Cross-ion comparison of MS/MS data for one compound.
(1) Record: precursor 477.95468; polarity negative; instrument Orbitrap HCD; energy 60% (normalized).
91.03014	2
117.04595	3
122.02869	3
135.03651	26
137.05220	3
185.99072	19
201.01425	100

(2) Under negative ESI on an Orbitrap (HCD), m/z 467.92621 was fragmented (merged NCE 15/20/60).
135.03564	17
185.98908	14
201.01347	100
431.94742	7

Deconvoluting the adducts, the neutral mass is 432.9565 from 477.95468 as [M+HCOO]-; 432.9568 from 467.92621 as [M+Cl]-.
What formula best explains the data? C14H13BrFN3O3S2. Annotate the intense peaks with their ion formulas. from the [M+HCOO]- precursor, 201.01425 C7H6FN2O2S-, 135.03651 C7H4FN2-. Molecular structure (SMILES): C(=O)(NCCN1c2cc(F)ccc2N(C)S1(=O)=O)c1cc(Br)cs1.
